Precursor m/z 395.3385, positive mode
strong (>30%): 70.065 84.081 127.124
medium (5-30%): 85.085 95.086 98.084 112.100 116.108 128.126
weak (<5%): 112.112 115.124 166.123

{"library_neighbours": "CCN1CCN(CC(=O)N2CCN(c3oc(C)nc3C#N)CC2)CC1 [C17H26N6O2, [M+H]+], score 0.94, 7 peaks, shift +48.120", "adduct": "[M+H]+", "candidate_formulas": "C15H42N10S (-0.6 ppm), C22H42N4O2 (+1.1 ppm), C19H43FN4O3 (-1.8 ppm), C17H43ClN8 (+3.3 ppm); 9 CHNOPSFCl formulas within 10 ppm", "formula": "C22H42N4O2", "fragments": "127.124 C7H15N2+, 116.108 C6H14NO+, 115.124 C6H15N2+, 112.100 C6H12N2+, 98.084 C5H10N2+, 95.086 C7H11+, 84.081 C5H10N+, 70.065 C4H8N+", "smiles": "C(NC(=O)CCN1CCN(CC)CC1)C1(N2CCOC(C)(C)C2)CCCCC1", "instrument": "Bruker timsTOF Pro 2", "collision_energy": "60 eV", "ccs": "200.5"}
